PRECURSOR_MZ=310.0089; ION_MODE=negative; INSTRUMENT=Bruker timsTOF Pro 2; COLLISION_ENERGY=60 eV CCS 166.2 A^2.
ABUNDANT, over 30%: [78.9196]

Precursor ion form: [M-H]-
Proposed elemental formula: C13H14BrNO3
Major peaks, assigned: 78.9196 Br-
Indicative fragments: 78.9196 = bromide
What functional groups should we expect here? carboxylic acid; amide; benzene ring; aryl bromide
Structure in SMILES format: c1ccc(Br)cc1C(C)NC(=O)C1CC1C(=O)O
Which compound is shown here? 2-{[1-(3-bromophenyl)ethyl]carbamoyl}cyclopropane-1-carboxylic acid
